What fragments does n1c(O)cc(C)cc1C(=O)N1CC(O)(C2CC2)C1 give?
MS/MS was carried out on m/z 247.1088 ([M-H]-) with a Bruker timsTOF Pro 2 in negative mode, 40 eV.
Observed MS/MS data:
93.023/29 "C5H3NO-"
107.038/62 "C6H5NO-"
108.046/1000 "C6H6NO-"
109.030/25 "C6H5O2-"
120.045/27 "C7H6NO-"
122.023/27 "C6H4NO2-"
122.060/87 "C7H8NO-"
123.031/45 "C6H5NO2-"
146.048/58 "C8H6N2O-"
150.057/27 "C8H8NO2-"
161.036/27 "C8H5N2O2-"
162.044/86 "C8H6N2O2-"
163.051/52 "C8H7N2O2-"
164.059/59 "C8H8N2O2-"
177.067/24 "C9H9N2O2-"
191.046/34 "C9H7N2O3-"
